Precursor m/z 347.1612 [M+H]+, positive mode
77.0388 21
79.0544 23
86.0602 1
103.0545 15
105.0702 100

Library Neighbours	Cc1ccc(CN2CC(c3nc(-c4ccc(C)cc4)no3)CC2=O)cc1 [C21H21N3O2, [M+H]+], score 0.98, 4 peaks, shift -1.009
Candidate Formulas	C18H22N2O5 (+3.0 ppm), C9H27N6O4PS (-3.7 ppm), C13H28FO7P (-5.0 ppm), C13H23ClN6O3 (+5.5 ppm); 63 CHNOPSFCl formulas within 10 ppm
Formula	C18H22N2O5
Diagnostic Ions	77.0388 = phenyl
Smiles	Cc1ccc(CN2CC(C(=O)N3CCOC(C(=O)O)C3)CC2=O)cc1
Instrument	Bruker timsTOF Pro 2
Collision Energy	60 eV
Ccs	181.2
